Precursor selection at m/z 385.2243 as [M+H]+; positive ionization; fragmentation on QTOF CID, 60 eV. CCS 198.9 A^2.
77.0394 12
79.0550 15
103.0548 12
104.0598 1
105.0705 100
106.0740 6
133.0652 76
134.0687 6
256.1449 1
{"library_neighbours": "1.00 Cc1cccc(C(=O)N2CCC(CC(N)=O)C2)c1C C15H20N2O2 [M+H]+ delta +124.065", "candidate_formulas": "C21H28N4O3 (+2.3 ppm), C17H33FO8 (+2.8 ppm), C15H33FN4O4S (-9.5 ppm); 59 CHNOPSFCl formulas within 10 ppm", "formula": "C21H28N4O3", "precursor_ion": "C21H29N4O3+", "fragments": "133.0652 C9H9O+, 105.0705 C8H9+, 103.0548 C8H7+, 79.0550 C6H7+, 77.0394 C6H5+", "diagnostic_ions": "77.0394 = phenyl", "smiles": "C(COC)n1ccc(NC(=O)C2CCCN(C(=O)c3cc(C)cc(C)c3)C2)n1"}
